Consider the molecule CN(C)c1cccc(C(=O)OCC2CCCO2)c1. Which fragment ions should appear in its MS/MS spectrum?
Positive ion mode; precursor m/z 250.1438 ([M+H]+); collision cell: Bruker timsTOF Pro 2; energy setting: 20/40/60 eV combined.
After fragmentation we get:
mz[151.064] = 100 = C8H9NO2+
mz[250.145] = 97 = C14H20NO3+
mz[150.056] = 86 = C8H8NO2+
mz[166.087] = 61 = C9H12NO2+
mz[148.076] = 26 = C9H10NO+
mz[106.066] = 5 = C7H8N+
mz[120.081] = 4 = C8H10N+
mz[235.121] = 3 = C13H17NO3+
mz[104.050] = 3 = C7H6N+
mz[107.073] = 3 = C7H9N+
mz[77.039] = 3 = C6H5+
